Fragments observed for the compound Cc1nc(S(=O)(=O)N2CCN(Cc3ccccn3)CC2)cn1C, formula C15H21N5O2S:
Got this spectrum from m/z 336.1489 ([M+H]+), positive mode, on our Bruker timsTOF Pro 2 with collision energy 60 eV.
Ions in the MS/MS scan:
{"ions": [[85.0769, 0.08], [92.0506, 0.39], [93.0582, 1.00], [106.0661, 0.10], [118.0658, 0.08], [121.0774, 0.08], [133.0765, 0.07], [135.0923, 0.07]]}
CCS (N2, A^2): 178.9
